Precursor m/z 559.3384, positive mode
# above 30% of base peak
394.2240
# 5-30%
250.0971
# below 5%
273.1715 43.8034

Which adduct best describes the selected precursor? [M+H]+
Mass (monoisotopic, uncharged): 558.3318
Which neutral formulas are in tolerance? C23H52FN6O2PS2 (-0.6 ppm), C32H42N6O3 (-1.3 ppm), C27H50F4N2OS2 (+1.9 ppm), C34H51ClO2S (+2.3 ppm), C29H49ClF2N4S (-4.2 ppm); 108 CHNOPSFCl formulas within 5 ppm
Provide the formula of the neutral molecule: C32H42N6O3
Fragment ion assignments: 394.2240 C22H28N5O2+; 250.0971 C15H12N3O+
Write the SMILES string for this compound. Cc1ccc(CCCO)c(NCc2ccc3nc(NCCCN4CCOCC4)n(Cc4nc(C)ccc4O)c3c2)c1
Instrument: Orbitrap ID-X
CE: NCE 20
